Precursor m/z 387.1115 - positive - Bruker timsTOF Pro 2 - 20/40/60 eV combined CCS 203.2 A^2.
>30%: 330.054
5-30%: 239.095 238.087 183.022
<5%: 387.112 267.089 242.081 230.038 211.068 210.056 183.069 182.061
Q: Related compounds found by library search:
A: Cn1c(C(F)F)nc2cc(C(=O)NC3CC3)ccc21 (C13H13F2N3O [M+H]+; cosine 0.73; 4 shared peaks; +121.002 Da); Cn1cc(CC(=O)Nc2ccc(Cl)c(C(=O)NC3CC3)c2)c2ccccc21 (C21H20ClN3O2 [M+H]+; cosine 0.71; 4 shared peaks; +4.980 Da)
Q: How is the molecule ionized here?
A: [M+H]+
Q: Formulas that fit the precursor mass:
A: C20H19ClN2O4 (+2.3 ppm), C14H25F2N2O2PS2 (-5.4 ppm), C17H23ClN2O4S (-6.4 ppm), C13H24ClFN4O2S2 (+7.5 ppm); 162 CHNOPSFCl formulas within 10 ppm
Q: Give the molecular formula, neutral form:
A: C20H19ClN2O4
Q: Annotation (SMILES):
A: O=C(Cc1cc(Cl)c2c(c1)OCCO2)Nc1cccc(C(=O)NC2CC2)c1
